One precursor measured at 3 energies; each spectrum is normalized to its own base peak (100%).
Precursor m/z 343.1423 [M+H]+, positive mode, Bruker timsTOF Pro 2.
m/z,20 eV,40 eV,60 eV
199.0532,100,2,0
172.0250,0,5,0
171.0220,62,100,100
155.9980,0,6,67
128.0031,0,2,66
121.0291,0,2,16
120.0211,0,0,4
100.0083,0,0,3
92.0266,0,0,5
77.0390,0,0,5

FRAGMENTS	155.9980 C7H5ClO2+; 128.0031 C6H5ClO+; 121.0291 C7H5O2+
FORMULA	C16H23ClN2O4
SMILES	CCOc1c(Cl)cc(CN2CCOC(C)C2C(N)=O)cc1OC
